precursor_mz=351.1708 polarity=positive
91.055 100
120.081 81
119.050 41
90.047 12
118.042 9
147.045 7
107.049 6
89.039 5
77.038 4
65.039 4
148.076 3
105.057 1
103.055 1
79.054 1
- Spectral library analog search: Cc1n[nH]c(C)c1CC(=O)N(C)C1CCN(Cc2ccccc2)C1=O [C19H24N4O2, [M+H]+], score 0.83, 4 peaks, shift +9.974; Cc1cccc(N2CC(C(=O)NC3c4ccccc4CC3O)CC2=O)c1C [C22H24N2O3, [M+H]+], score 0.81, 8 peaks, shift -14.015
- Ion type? [M+H]+
- Formula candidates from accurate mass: C21H22N2O3 (+1.4 ppm), C13H27ClN6OS (-5.8 ppm), C15H27ClN2O5 (+7.6 ppm), C19H21F3N2O (+8.4 ppm), C13H23FN4O6 (+9.6 ppm); 56 CHNOPSFCl formulas within 10 ppm
- Write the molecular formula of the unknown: C21H22N2O3
- Which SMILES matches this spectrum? CNC(=O)c1ccc(CN(C(=O)c2ccc3c(c2)COC3)C2CC2)cc1
- Instrument: Bruker timsTOF Pro 2
- Energy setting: 60 eV
- CCS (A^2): 187.8
